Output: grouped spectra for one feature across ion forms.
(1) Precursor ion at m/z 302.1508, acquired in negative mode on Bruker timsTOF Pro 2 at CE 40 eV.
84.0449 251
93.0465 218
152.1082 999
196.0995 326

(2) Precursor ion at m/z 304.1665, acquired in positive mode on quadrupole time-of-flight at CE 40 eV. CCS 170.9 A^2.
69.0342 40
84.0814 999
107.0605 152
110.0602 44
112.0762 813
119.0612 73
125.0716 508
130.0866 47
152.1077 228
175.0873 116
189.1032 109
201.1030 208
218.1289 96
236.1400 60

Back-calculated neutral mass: 303.1581 from 302.1508 as [M-H]-; 303.1592 from 304.1665 as [M+H]+.
1. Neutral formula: C16H21N3O3
2. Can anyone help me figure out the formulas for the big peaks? from the [M+H]+ precursor, 201.1030 C12H13N2O+, 152.1077 C9H14NO+, 125.0716 C6H9N2O+, 112.0762 C6H10NO+, 84.0814 C5H10N+
3. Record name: 1-cyclopropanecarbonyl-N-[4-(hydroxymethyl)pyridin-3-yl]piperidine-3-carboxamide
4. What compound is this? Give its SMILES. O=C(Nc1cnccc1CO)C1CCCN(C(=O)C2CC2)C1
